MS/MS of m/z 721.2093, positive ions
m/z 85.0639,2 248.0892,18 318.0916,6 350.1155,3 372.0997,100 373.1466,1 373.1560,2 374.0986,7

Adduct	[2M+Na]+
Neutral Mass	349.1096
Formula	C16H19N3O4S
Rdbe	9
Name	2-cyclopropyl-2-methoxy-1-{3-[3-(thiophen-2-yl)-1,2,4-oxadiazol-5-yl]morpholin-4-yl}ethan-1-one
Smiles	COC(C(=O)N1CCOCC1c1nc(-c2cccs2)no1)C1CC1
Instrument	Bruker timsTOF Pro 2
Collision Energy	40 eV
Ccs	255.6
